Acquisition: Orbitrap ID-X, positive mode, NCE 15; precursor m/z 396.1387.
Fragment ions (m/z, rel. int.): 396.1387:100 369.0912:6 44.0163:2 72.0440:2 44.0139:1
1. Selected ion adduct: [M+H]+
2. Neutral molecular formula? C18H22FN3O4S
3. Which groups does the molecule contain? amide; sulfonamide; benzene ring; piperidine; aryl fluoride
4. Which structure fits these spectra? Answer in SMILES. Cc1oc(C2CCN(S(=O)(=O)c3ccccc3F)CC2)nc1C(=O)N(C)C
5. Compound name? 2-[1-(2-FLUOROBENZENESULFONYL)PIPERIDIN-4-YL]-N,N,5-TRIMETHYL-1,3-OXAZOLE-4-CARBOXAMIDE
